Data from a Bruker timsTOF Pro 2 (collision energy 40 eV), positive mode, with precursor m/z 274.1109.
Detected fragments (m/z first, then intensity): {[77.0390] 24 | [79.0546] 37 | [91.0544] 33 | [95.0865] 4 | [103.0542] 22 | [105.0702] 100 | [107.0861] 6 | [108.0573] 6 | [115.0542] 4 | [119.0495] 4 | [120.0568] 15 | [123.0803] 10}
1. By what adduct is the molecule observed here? [M+H]+
2. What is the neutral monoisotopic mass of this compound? 273.1035
3. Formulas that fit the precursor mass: C12H19NO4S (+0.5 ppm), C15H16ClN3 (+1.3 ppm), C8H21ClN3O3P (+10.0 ppm); 26 CHNOPSFCl formulas within 10 ppm
4. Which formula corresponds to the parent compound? C12H19NO4S
5. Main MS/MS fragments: 105.0702 C8H9+, 91.0544 C7H7+, 77.0390 C6H5+
6. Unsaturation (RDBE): 4
7. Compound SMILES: COc1cc(C)c(C)cc1S(=O)(=O)NCC(C)O
